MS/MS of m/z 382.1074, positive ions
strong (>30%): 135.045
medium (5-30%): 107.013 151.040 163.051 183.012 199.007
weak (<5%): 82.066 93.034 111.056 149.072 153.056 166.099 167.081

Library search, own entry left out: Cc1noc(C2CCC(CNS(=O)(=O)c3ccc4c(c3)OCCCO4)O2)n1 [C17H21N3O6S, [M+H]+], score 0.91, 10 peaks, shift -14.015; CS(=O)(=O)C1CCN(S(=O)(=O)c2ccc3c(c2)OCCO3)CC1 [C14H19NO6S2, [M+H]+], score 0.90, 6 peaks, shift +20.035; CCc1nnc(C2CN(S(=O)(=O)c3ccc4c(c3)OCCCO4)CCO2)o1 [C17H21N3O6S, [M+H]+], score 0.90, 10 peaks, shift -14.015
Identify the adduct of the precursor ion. [M+H]+
Which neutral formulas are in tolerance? C16H19N3O6S (+1.8 ppm), C12H18F2N5O5P (-3.2 ppm), C10H22Cl2FN5O5 (+5.0 ppm), C12H25ClFNO7S (-6.0 ppm), C15H18F3NO7 (-9.0 ppm); 143 CHNOPSFCl formulas within 10 ppm
Which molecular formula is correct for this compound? C16H19N3O6S
What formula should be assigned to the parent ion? C16H20N3O6S+
What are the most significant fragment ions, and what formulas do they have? 199.007 C8H7O4S+, 183.012 C8H7O3S+, 163.051 C8H7N2O2+, 135.045 C8H7O2+, 107.013 C6H3O2+
Structure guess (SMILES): Cc1noc(C2CCC(CNS(=O)(=O)c3ccc4c(c3)OCCO4)O2)n1
Instrument: Bruker timsTOF Pro 2
Collision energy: 40 eV
CCS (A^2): 183.5
